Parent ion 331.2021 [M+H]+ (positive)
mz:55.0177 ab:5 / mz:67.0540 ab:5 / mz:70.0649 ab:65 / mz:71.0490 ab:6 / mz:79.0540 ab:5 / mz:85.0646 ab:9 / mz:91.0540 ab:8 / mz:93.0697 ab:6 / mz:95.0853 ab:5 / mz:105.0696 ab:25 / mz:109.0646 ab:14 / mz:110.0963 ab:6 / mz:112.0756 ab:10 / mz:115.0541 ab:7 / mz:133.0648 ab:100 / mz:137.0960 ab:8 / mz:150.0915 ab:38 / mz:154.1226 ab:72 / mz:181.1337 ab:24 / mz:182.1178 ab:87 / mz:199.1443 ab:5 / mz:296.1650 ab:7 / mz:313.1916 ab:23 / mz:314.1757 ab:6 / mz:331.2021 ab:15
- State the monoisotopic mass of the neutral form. 330.1943
- Candidate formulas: C12H26N8OS (-0.6 ppm), C19H26N2O3 (+1.5 ppm), C14H27ClN6O (+4.0 ppm); 15 CHNOPSFCl formulas within 5 ppm
- Which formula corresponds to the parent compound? C19H26N2O3
- Elucidated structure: CC1(C)C2OCCCC2C1(N)C(=O)NC1c2ccccc2CC1O
- Instrument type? Orbitrap ID-X
- Which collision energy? stepped or merged NCE 20/30/60
